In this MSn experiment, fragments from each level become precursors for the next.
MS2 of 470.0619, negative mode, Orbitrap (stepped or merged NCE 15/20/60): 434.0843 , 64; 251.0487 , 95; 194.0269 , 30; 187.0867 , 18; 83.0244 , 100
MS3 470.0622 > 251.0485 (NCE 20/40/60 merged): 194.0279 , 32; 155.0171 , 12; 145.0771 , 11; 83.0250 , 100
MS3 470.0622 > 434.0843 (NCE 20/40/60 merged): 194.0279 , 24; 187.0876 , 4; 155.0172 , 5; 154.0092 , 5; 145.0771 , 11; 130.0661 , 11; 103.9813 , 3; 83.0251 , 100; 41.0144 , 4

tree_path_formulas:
C19H21ClN3O5S2- -(ClH)-> C19H20N3O5S2-
Ion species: [M+Cl]-
Anyone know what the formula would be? C19H21N3O5S2
Structure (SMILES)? Cc1ccc(S(=O)(=O)Cc2noc(CCNS(=O)(=O)c3ccc(C)cc3)n2)cc1
Known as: 4-METHYL-N-(2-{3-[(4-METHYLBENZENESULFONYL)METHYL]-1,2,4-OXADIAZOL-5-YL}ETHYL)BENZENE-1-SULFONAMIDE
